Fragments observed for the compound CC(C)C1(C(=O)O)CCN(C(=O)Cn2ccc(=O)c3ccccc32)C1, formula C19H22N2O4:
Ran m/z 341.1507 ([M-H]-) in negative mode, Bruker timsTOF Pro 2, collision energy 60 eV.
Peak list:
Dominant (>30%): [144.0457	156.1033	157.0534	158.0611]
Intermediate (5-30%): [102.0343	128.0509	184.0398]
Minor (<5%): [77.0386	113.0604	130.0671]
CCS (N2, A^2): 182.7
